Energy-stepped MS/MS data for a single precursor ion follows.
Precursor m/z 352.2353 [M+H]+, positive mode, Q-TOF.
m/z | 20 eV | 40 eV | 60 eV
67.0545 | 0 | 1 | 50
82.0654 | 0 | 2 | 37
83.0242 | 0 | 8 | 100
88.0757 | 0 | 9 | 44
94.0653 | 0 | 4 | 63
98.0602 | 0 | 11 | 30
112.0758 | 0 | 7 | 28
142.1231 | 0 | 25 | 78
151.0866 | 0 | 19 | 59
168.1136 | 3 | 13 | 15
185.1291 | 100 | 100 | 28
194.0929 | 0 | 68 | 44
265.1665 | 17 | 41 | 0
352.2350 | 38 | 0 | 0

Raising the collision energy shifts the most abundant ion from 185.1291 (C9H17N2O2+) to 83.0242 (C3H3N2O+).
1. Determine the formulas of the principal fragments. 265.1665 C13H21N4O2+; 194.0929 C9H12N3O2+; 185.1291 C9H17N2O2+; 168.1136 C8H14N3O+; 151.0866 C8H11N2O+; 142.1231 C8H16NO+; 112.0758 C6H10NO+; 98.0602 C5H8NO+
2. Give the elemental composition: C17H29N5O3
3. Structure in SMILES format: Cc1noc(C2CCN(C(=O)NC(C)C(C)N3CCOCC3)CC2)n1
4. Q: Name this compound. 4-(3-methyl-1,2,4-oxadiazol-5-yl)-N-[3-(morpholin-4-yl)butan-2-yl]piperidine-1-carboxamide
